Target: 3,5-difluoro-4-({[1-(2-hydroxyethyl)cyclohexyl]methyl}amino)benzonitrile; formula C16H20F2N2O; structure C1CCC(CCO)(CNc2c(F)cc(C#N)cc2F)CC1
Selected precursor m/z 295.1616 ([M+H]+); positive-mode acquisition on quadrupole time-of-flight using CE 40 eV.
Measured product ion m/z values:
- abundant (>30%): 81.070; 167.042
- less abundant (5-30%): 67.055; 79.055; 95.086; 123.117; 155.041
- low abundance (<5%): 77.039
